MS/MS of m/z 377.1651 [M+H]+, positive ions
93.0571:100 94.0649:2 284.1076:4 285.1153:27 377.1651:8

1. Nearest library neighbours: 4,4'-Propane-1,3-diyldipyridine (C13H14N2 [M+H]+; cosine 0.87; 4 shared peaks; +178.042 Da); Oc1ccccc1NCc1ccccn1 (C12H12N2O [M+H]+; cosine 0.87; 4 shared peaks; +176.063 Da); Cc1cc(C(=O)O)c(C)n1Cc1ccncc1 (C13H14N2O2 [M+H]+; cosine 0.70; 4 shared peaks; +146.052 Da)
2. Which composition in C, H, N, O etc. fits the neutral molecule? C26H20N2O
3. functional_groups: ketone, benzene ring, pyridine
4. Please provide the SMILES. O=C1c2ccccc2C(Cc2ccncc2)(Cc2ccncc2)c2ccccc21
5. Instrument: Orbitrap ID-X
6. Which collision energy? 20% (normalized)
